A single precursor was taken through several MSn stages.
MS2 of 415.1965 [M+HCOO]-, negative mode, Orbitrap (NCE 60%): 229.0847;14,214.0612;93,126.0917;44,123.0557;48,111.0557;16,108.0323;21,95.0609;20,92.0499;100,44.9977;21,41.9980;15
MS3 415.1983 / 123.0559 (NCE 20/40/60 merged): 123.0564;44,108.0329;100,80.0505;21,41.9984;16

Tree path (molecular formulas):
C21H27N4O5-, minus C15H20N2O4 gives C6H7N2O-
Formula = C20H26N4O3
Smiles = Cc1c(NC(=O)CNC(=O)C2CCCCC2)c(=O)n(-c2ccccc2)n1C
